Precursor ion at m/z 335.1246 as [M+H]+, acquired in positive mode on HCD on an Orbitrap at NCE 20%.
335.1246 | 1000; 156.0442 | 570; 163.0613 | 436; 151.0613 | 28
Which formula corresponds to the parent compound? C17H14N6O2. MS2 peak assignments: 163.0613 C7H7N4O+, 156.0442 C10H6NO+. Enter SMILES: COc1ccc2nnc(CNC(=O)c3ccc4ncccc4c3)n2n1.
